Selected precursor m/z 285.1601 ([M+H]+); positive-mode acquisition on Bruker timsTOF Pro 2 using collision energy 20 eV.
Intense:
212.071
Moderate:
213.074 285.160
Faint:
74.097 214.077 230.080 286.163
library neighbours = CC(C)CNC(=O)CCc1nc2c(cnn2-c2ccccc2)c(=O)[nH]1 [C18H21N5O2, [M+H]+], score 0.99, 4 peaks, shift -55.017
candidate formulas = C17H20N2O2 (+1.2 ppm), C12H20F4N2O (+5.8 ppm), C11H22F2N2O4 (-6.8 ppm); 24 CHNOPSFCl formulas within 10 ppm
formula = C17H20N2O2
precursor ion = C17H21N2O2+
fragments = 212.071 C13H10NO2+, 74.097 C4H12N+
rdbe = 9
smiles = CCN(CC)C(=O)c1cc(-c2ccccc2)c(C)[nH]c1=O
name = N,N-diethyl-6-methyl-2-oxo-5-phenyl-1,2-dihydropyridine-3-carboxamide
